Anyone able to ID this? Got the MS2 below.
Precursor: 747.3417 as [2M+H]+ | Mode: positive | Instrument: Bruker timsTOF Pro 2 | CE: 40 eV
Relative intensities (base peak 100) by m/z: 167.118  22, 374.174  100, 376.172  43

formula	C19H24ClN5O
smiles	c1cc(Cn2cc(NC(=O)N3CCC4(CCN(C)C4)C3)cn2)ccc1Cl
